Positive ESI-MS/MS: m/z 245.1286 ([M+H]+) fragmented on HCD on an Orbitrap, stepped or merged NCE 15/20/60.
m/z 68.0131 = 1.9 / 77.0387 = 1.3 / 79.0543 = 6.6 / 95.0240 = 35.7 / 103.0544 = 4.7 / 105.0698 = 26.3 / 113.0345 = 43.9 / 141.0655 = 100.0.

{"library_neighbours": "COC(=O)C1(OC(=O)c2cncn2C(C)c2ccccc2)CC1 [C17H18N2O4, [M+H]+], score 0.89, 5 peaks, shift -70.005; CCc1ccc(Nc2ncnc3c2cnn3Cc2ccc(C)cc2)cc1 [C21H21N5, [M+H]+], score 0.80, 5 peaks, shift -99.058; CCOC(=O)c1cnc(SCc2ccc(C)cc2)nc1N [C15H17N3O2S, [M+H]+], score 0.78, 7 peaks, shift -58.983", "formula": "C14H16N2O2", "class": "Imidazoles", "smiles": "CCOC(=O)c1cncn1C(C)c1ccccc1", "name": "Etomidate"}
